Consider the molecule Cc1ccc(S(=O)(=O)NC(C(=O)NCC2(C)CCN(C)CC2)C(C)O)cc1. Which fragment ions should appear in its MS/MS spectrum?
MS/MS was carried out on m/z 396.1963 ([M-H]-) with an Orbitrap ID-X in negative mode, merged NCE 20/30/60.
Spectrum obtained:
[63.962, 20] O2S-, [91.055, 10] C7H7-, [107.050, 2] C7H7O-, [155.017, 100] C7H7O2S-, [396.196, 8] C19H30N3O4S-
